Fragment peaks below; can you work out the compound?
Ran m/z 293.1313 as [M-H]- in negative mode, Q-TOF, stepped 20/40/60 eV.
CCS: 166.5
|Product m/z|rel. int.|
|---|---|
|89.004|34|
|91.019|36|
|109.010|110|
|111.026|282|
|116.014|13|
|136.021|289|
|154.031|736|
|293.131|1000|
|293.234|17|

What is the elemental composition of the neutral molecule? C15H19FN2O3. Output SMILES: Oc1cc(F)ccc1C(=O)NCCC(=O)NC1CCCC1.
